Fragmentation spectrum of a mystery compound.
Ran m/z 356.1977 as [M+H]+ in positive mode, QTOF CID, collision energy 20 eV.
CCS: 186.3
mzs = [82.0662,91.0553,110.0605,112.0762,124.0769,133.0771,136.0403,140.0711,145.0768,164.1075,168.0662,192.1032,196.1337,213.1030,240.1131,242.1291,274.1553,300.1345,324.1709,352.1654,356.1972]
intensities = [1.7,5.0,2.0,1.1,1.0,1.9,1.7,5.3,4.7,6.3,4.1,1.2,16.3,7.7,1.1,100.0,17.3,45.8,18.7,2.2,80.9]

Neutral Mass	355.1896
Precursor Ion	C20H26N3O3+
Fragments	324.1709 C19H22N3O2+, 300.1345 C16H18N3O3+, 242.1291 C14H16N3O+
Neutral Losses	CH4O (methanol) to 324.1709
Diagnostic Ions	91.0553 = benzyl/tropylium
Formula	C20H25N3O3
Rdbe	10
Groups	amide; methoxy; benzene ring; piperidine
Smiles	COC1(c2nc(Cc3ccccc3)no2)CCN(C(=O)CC2CC2)CC1
